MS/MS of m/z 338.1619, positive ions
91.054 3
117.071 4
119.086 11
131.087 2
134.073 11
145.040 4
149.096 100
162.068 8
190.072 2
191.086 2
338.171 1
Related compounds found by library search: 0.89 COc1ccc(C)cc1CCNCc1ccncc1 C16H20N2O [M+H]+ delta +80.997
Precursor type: [M+H]+
What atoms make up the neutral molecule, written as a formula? C18H19N5O2
Which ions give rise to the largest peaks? 149.096 C10H13O+; 119.086 C9H11+; 117.071 C9H9+
Structurally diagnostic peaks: 91.054 = benzyl/tropylium
Write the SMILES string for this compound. CC(NC(=O)c1ccccc1-n1cnnn1)c1cc(C)ccc1OC
MS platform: Bruker timsTOF Pro 2
Which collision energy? 20 eV
Collision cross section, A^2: 258.9
